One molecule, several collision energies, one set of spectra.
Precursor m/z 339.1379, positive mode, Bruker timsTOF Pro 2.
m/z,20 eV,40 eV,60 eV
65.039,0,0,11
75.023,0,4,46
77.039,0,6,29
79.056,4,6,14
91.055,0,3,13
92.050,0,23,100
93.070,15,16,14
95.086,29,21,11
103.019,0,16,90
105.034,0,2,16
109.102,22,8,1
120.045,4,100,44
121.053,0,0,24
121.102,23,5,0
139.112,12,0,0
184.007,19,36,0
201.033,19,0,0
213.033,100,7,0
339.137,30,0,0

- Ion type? [M+H]+
- Based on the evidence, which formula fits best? C16H22N2O4S
- Tentative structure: CC1N(S(=O)(=O)c2cccc(C(N)=O)c2)CCC12CCOCC2
